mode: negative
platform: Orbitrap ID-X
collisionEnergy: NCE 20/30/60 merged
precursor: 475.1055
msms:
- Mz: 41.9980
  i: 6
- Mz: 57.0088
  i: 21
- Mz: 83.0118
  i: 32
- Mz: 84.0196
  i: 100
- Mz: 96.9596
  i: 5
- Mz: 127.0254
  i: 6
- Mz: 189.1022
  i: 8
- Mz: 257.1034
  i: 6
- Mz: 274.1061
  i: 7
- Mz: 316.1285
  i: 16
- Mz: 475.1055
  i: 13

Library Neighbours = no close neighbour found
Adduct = [M-H]-
Formula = C21H22Cl2N6O3
Groups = amide, aniline nitrogen, benzene ring, aryl chloride
Smiles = CCN(CC)c1ccc(C=NNC(=O)c2nonc2N)c(OCc2ccc(Cl)cc2Cl)c1
Name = 4-amino-N'-[2-[(2,4-dichlorobenzyl)oxy]-4-(diethylamino)benzylidene]-1,2,5-oxadiazole-3-carbohydrazide
